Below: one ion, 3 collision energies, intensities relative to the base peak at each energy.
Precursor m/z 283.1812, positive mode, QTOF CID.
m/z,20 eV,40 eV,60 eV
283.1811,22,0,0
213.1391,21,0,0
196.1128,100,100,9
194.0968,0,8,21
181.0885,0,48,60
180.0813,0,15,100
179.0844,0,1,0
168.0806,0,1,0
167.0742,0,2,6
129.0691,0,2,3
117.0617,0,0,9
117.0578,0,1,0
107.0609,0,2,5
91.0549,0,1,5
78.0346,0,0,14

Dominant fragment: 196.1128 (C14H14N+) at low energy, 180.0813 (C13H10N+) at high energy.
{"adduct": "[M+H]+", "fragments": "213.1391 C14H17N2+; 196.1128 C14H14N+; 194.0968 C14H12N+; 181.0885 C13H11N+; 180.0813 C13H10N+; 78.0346 C5H4N+", "formula": "C18H22N2O", "smiles": "CCCC(=O)NC(Cc1ccc(C)cc1)c1ccccn1"}
